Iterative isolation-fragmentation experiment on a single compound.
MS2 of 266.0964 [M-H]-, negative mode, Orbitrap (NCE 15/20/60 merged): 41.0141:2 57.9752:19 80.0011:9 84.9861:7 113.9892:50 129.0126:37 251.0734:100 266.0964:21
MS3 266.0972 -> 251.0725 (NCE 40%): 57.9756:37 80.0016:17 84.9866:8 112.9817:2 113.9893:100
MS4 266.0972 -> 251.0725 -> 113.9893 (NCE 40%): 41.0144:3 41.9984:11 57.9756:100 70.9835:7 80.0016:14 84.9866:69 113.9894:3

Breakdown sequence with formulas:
C12H16N3O2S- -(CH3)-> C11H13N3O2S- -(C8H11NO)-> C3H2N2OS-
FORMULA: C12H17N3O2S
SMILES: COc1cnc(NC(=O)NCC2CC=CCC2)s1
